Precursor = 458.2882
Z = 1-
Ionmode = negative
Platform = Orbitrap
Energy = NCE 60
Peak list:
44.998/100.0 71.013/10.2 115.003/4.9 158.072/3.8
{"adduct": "[M+HCOO]-", "neutral_mass": "413.2903", "formula": "C22H35N7O", "smiles": "CCCNc1cc(N2CCC(CCC(=O)NCc3c(C)nn(C)c3C)CC2)ncn1"}
